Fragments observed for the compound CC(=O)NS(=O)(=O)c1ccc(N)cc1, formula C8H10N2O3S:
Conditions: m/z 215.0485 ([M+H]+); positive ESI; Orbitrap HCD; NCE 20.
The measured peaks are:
strong (>30%): 108.044 156.011 [C6H6NO2S+]
medium (5-30%): 92.049 [C6H6N+]
weak (<5%): 110.060
